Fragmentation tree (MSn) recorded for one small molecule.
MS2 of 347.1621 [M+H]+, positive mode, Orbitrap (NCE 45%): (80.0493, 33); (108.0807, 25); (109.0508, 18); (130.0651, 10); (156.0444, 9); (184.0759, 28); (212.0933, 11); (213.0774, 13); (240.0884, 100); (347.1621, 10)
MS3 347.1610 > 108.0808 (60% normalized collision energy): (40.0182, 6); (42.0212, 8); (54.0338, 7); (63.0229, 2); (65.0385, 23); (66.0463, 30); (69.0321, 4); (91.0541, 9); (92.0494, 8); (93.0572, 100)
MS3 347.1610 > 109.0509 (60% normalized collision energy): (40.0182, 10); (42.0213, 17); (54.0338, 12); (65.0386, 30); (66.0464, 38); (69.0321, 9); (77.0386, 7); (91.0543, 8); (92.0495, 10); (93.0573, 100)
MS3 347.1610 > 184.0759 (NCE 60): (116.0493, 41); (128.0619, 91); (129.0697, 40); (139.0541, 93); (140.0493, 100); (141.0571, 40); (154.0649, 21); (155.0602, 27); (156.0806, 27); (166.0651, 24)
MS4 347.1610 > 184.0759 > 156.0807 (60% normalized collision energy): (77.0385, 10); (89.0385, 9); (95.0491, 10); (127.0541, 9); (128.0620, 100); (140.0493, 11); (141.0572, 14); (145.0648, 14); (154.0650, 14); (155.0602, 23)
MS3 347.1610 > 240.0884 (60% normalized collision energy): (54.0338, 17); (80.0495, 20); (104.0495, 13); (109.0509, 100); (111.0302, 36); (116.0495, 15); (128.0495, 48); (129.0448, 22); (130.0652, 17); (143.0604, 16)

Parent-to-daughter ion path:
C19H19N6O+ -(C12H9N5O)-> C7H10N+
C19H19N6O+ -(C7H9N5)-> C12H10NO+ -(CO)-> C11H10N+
C19H19N6O+ -(C7H9N)-> C12H10N5O+
Formula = C19H18N6O
Name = 5-methyl-N-(2-methylphenyl)-7-(pyridin-3-yl)-4,7-dihydro[1,2,4]triazolo[1,5-a]pyrimidine-6-carboxamide
Smiles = CC1=C(C(=O)Nc2ccccc2C)C(c2cccnc2)n2ncnc2N1
